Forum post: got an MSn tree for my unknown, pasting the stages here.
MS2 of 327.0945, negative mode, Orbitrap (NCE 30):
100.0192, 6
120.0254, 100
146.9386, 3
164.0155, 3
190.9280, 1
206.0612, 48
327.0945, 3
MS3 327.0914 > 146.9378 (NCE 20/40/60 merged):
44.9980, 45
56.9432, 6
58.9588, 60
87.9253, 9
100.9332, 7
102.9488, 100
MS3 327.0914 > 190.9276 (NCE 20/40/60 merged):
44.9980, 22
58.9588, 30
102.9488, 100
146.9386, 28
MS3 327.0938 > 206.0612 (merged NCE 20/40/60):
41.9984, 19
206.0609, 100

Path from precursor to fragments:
C21H12FN2O- -(C7H4FN)-> C14H8NO-
ADDUCT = [M-H]-
FORMULA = C21H13FN2O
SMILES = N#Cc1ccc(C(=O)Nc2ccc3c(c2)Cc2ccccc2-3)c(F)c1
NAME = 4-cyano-N-(9H-fluoren-2-yl)-2-fluorobenzamide
